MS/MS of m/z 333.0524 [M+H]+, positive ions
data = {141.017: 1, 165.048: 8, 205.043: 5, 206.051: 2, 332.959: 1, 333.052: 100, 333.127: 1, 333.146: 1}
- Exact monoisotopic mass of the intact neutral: 332.0453
- Assigned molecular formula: C16H13FN2OS2
- Contained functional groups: amide, thioether, benzene ring, thiazole, aryl fluoride
- Translate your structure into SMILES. Cc1nc2cc(NC(=O)CSc3ccc(F)cc3)ccc2s1
- Which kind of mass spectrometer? Orbitrap ID-X
- Which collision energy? NCE 20
